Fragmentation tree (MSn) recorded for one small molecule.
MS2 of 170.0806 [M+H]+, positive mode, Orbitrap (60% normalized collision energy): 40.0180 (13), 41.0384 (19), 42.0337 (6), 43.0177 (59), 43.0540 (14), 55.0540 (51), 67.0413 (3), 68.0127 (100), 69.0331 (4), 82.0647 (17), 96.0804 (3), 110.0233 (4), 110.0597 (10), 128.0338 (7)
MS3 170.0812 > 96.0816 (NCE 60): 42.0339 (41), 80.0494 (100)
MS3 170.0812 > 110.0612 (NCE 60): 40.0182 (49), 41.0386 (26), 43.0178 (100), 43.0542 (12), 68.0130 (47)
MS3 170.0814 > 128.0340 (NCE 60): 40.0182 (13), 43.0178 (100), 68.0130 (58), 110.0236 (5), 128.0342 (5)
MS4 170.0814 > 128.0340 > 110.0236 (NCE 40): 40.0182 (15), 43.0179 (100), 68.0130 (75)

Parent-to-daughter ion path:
C8H12NO3+ -(C2H2O3)-> C6H10N+
C8H12NO3+ -(C3H6)-> C5H6NO3+ -(H2O)-> C5H4NO2+
Formula	C8H11NO3
Smiles	Cc1oc(C(C)C)nc1C(=O)O
